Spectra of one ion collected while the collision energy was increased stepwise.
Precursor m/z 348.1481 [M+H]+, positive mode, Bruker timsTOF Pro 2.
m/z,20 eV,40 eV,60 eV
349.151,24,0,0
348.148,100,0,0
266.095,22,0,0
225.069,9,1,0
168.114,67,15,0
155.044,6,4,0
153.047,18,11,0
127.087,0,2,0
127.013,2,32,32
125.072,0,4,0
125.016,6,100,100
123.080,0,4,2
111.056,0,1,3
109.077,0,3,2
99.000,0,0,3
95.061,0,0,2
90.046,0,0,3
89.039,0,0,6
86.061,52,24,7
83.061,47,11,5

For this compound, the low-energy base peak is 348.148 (C18H23ClN3O2+) and the high-energy base peak is 125.016 (C7H6Cl+).
- Molecular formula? C18H22ClN3O2
- Write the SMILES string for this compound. CC(Cc1cccc(Cl)c1)C(=O)N1CCOC(c2cnn(C)c2)C1
